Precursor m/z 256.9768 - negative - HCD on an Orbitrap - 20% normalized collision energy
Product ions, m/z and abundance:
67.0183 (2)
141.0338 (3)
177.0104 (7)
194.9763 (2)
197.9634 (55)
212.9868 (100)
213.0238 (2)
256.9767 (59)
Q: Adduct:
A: [M-H]-
Q: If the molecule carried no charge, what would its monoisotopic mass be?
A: 257.9850
Q: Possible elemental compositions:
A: C5H9Cl2N4O2P (+0.2 ppm), C9H4ClFN2O4 (-1.1 ppm), C5H2F4N4O2S (+2.4 ppm), C11H8Cl2O3 (-3.8 ppm); 15 CHNOPSFCl formulas within 5 ppm
Q: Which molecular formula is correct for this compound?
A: C11H8Cl2O3
Q: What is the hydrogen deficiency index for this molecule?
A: 7
Q: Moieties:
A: carboxylic acid, ketone, benzene ring, aryl chloride
Q: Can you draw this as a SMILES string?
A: O=C(O)C1CC1C(=O)c1ccc(Cl)c(Cl)c1
